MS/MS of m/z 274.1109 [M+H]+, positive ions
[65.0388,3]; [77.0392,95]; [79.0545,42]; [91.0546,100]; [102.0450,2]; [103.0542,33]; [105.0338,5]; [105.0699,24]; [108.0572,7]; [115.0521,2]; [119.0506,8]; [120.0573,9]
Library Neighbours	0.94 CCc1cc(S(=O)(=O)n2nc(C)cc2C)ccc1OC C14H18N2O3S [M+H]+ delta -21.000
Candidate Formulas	C12H19NO4S (+0.5 ppm), C14H21Cl2N (-5.4 ppm), C8H19NO9 (-8.6 ppm); 26 CHNOPSFCl formulas within 10 ppm
Formula	C12H19NO4S
Fragments	120.0573 C8H8O+; 119.0506 C8H7O+; 105.0699 C8H9+; 103.0542 C8H7+; 91.0546 C7H7+; 77.0392 C6H5+
Rdbe	4
Smiles	COc1cc(C)c(C)cc1S(=O)(=O)NCC(C)O
Instrument	Bruker timsTOF Pro 2
Collision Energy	60 eV
Ccs	160.5
